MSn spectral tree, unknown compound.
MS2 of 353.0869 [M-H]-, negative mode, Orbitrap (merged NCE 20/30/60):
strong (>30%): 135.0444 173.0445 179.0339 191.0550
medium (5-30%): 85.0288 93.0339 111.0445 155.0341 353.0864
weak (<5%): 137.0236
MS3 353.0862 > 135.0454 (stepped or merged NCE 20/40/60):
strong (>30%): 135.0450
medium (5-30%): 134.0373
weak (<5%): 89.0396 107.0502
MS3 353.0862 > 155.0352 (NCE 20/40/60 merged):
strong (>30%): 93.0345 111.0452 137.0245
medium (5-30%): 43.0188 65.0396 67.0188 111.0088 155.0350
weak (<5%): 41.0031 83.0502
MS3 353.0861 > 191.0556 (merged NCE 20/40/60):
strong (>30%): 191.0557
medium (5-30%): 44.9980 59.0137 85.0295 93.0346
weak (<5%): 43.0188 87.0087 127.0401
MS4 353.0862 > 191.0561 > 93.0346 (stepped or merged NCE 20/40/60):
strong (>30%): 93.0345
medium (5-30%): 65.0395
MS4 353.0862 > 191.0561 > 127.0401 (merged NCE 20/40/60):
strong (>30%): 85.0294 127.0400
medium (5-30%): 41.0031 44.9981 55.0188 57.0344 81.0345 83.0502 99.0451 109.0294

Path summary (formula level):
C16H17O9- -(C8H10O7)-> C8H7O2-
C16H17O9- -(C9H10O5)-> C7H7O4-
C16H17O9- -(C9H6O3)-> C7H11O6- -(CH6O5)-> C6H5O-
C16H17O9- -(C9H6O3)-> C7H11O6- -(CH4O3)-> C6H7O3-
Question: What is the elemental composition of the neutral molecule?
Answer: C16H18O9
Question: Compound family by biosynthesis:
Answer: Shikimates and Phenylpropanoids / Phenylpropanoids (C6-C3)
Question: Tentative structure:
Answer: O=C(C=Cc1ccc(O)c(O)c1)OC1C(O)CC(O)(C(=O)O)CC1O
Question: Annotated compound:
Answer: Cryptochlorogenic acid
